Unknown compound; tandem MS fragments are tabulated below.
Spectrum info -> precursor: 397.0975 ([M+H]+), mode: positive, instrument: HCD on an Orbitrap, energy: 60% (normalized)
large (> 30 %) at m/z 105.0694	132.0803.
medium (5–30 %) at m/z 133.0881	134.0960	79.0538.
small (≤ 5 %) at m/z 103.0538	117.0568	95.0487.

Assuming [M+H]+, what neutral mass results? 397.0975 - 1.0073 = 396.0902 Da.
Taking C18H21ClN2O4S from the 103 candidates at 5 ppm (-2.1 ppm error, RDBE 9).
Fragment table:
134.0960 C9H12N+, loss of C9H10ClNO4S
133.0881 C9H11N+, loss of C9H11ClNO4S
132.0803 C9H10N+, loss of C9H12ClNO4S
105.0694 C8H9+, loss of C10H13ClN2O4S
103.0538 C8H7+, loss of C10H15ClN2O4S
79.0538 C6H7+, loss of C12H15ClN2O4S
The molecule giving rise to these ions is COc1ccc(NC(=O)CN(CCc2ccccc2)S(C)(=O)=O)cc1Cl (C18H21ClN2O4S).
